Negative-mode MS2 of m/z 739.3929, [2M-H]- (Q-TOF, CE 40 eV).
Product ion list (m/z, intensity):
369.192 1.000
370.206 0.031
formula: C20H26N4O3
